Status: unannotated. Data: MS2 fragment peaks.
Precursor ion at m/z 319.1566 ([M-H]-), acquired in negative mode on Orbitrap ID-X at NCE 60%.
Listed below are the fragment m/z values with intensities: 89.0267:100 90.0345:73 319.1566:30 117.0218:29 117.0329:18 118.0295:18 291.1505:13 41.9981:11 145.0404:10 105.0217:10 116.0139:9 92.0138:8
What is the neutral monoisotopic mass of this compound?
320.1637
Report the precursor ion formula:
C19H19N4O-
What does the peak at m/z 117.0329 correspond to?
C6H3N3-
Characteristic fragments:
41.9981 = cyanate
From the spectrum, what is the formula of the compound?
C19H20N4O
Detected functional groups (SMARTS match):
amide, benzene ring, piperidine
Structure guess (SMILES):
Cc1ccccc1C1CCN(C(=O)c2ccc3n[nH]nc3c2)CC1
